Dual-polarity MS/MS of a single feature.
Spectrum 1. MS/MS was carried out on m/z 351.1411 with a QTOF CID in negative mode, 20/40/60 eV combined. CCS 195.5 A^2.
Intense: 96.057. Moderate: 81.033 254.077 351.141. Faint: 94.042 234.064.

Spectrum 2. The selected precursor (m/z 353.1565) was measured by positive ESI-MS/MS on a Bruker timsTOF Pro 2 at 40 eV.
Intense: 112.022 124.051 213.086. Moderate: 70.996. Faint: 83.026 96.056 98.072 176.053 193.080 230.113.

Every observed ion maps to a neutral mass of 352.1484 from 351.1411 as [M-H]-, 352.1492 from 353.1565 as [M+H]+.
Predicted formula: C15H21FN6OS. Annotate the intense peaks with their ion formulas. from the [M+H]+ precursor, 213.086 C10H14FN2S+; 193.080 C10H13N2S+; 124.051 C5H6N3O+. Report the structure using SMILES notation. Cc1nc(CN2CC(F)CC2CNC(=O)Nc2ccnn2C)cs1.
